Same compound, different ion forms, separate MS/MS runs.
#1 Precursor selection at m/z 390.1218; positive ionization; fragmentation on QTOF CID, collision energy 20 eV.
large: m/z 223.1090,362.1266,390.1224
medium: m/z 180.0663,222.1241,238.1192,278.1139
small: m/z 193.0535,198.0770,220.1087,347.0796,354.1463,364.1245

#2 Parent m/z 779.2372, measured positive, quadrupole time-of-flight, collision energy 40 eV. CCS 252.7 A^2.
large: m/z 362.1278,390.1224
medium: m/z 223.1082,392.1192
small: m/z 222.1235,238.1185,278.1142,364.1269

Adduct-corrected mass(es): 389.1145 from 390.1218 as [M+H]+, 389.1150 from 779.2372 as [2M+H]+.
Q: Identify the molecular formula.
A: C19H20ClN3O4
Q: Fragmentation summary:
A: from the [M+H]+ precursor, 362.1266 C18H21ClN3O3+; 278.1139 C13H16N3O4+; 238.1192 C11H16N3O3+; 222.1241 C11H16N3O2+; 180.0663 C9H10NO3+
Q: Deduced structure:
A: O=C1NCCN(C(=O)c2coc(C3CCOCC3)n2)C1c1ccccc1Cl
